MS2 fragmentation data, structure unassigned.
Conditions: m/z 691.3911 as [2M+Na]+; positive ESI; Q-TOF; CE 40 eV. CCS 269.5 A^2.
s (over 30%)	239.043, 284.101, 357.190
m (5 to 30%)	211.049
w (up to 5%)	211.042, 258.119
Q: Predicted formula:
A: C17H26N4O3
Q: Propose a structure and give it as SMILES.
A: CC(C)CNC(=O)NC(=O)CNC(C(=O)N(C)C)c1ccccc1
